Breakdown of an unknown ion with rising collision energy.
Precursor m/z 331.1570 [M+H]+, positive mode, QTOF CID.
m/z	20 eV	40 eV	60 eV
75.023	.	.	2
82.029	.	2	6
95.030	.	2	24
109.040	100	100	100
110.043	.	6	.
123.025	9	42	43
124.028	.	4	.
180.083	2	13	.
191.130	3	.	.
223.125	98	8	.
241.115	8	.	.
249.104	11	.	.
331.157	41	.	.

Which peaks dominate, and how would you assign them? 249.104 C13H14FN2O2+; 223.125 C12H16FN2O+; 180.083 C10H11FNO+; 123.025 C7H4FO+; 109.040 C5H5N2O+; 95.030 C6H4F+
What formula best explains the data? C17H19FN4O2
Enter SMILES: Cc1[nH]ncc1C(=O)N1CCCN(C(=O)c2ccc(F)cc2)CC1
